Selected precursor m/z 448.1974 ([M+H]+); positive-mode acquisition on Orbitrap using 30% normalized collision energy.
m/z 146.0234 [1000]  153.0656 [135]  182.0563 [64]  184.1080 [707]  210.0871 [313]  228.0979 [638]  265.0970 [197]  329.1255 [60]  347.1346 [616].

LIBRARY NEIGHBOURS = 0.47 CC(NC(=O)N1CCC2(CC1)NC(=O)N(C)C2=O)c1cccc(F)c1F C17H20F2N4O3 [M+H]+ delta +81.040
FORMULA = C24H25N5O4
FRAGMENTS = 329.1255 C16H17N4O4+, 265.0970 C16H13N2O2+, 210.0871 C9H12N3O3+, 184.1080 C8H14N3O2+, 182.0563 C7H8N3O3+, 153.0656 C7H9N2O2+, 146.0234 C8H4NO2+
SMILES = C(=O)(Nc1cccc(C(=O)N2CCc3ccccc32)c1)N1CCC2(CC1)NC(=O)N(C)C2=O
